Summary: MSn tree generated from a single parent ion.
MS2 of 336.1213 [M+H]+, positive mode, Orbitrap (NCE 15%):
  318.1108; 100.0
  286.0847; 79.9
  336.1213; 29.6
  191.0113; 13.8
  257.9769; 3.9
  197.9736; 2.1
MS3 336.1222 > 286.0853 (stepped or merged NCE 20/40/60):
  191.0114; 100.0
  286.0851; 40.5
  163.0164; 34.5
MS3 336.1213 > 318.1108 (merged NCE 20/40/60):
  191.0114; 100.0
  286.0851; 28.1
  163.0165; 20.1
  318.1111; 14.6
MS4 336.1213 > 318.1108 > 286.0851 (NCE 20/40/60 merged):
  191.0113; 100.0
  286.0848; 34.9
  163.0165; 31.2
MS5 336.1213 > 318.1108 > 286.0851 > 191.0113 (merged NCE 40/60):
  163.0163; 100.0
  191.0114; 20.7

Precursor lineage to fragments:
C15H18F4NO3+ -(CH6O2)-> C14H12F4NO+
C15H18F4NO3+ -(H2O)-> C15H16F4NO2+ -(CH4O)-> C14H12F4NO+ -(C6H9N)-> C8H3F4O+
Q: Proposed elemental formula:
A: C15H17F4NO3
Q: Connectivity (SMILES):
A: N1(C(=O)c2cc(C(F)(F)F)ccc2F)CCC(O)(COC)CC1
